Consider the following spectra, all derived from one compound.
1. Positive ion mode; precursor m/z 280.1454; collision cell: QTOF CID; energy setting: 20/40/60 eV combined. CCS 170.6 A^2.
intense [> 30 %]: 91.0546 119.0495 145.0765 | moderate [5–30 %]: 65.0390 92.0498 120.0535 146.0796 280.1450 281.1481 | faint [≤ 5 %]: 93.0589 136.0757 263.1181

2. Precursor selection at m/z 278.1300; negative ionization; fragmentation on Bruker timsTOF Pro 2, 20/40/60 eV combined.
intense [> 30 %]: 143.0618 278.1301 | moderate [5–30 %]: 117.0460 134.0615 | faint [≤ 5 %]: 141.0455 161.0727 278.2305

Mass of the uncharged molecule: 279.1381 from 280.1454 as [M+H]+, 279.1373 from 278.1300 as [M-H]-.
{"formula": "C17H17N3O", "fragments": "from the [M+H]+ precursor, 145.0765 C9H9N2+; 119.0495 C8H7O+; 92.0498 C6H6N+; 91.0546 C7H7+", "smiles": "Cc1ccc(C(=O)NC(C)c2nc3ccccc3[nH]2)cc1", "name": "N-[(1S)-1-(1H-1,3-benzodiazol-2-yl)ethyl]-4-methylbenzamide"}
